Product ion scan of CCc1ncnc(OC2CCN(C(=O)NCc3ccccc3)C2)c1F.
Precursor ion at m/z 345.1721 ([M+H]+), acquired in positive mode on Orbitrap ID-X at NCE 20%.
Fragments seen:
70.0647 : 94%
91.0538 : 11%
96.0439 : 2%
113.0705 : 3%
143.0611 : 3%
160.1118 : 2%
203.1179 : 100%
212.1196 : 3%
233.1088 : 2%
238.0989 : 4%
345.1730 : 5%
